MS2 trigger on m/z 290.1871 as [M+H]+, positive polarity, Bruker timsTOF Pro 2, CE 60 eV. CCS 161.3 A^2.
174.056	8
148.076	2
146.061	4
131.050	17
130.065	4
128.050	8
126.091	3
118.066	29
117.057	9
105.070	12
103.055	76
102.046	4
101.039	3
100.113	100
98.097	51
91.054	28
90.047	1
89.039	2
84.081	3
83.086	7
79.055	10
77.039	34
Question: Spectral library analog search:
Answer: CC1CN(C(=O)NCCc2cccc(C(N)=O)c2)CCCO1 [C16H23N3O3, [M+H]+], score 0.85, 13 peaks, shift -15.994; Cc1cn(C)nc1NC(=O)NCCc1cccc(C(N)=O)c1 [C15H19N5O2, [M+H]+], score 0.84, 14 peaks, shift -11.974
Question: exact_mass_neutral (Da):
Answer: 289.1790
Question: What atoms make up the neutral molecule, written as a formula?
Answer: C16H23N3O2
Question: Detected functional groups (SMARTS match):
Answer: amide; urea; benzene ring; piperidine
Question: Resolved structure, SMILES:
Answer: CC1CCN(C(=O)NCCc2cccc(C(N)=O)c2)CC1
